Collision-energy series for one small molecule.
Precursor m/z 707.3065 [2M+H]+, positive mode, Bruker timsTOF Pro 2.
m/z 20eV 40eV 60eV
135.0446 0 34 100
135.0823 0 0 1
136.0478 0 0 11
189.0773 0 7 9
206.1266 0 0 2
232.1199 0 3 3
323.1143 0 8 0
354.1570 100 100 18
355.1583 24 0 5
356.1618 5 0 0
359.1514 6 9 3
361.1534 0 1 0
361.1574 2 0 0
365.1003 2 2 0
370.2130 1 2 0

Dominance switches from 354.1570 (C18H20N5O3+) to 135.0446 (C8H7O2+) across the collision energy range.
Note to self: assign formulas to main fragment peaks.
354.1570 C18H20N5O3+, 135.0446 C8H7O2+
Formula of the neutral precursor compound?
C18H19N5O3
Can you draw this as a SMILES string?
CN(Cc1ccc2c(c1)OCO2)C(=O)c1cn(C)nc1-c1cnn(C)c1
